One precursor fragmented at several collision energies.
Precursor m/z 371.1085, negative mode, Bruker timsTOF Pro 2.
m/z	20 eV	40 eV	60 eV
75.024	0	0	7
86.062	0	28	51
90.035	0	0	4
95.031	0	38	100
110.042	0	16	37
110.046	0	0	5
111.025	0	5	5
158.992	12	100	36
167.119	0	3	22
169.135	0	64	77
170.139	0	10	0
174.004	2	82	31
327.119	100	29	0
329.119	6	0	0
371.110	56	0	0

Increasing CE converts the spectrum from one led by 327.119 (C15H20FN2O3S-) to one led by 95.031 (C6H4F-).
Q: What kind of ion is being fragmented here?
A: [M-H]-
Q: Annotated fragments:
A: 327.119 C15H20FN2O3S-; 174.004 C6H5FNO2S-; 169.135 C9H17N2O-; 167.119 C9H15N2O-; 158.992 C6H4FO2S-; 95.031 C6H4F-; 86.062 C4H8NO-
Q: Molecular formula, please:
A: C16H21FN2O5S
Q: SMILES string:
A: CC(C)C(=O)NC1CCCN(S(=O)(=O)c2cc(F)cc(C(=O)O)c2)C1
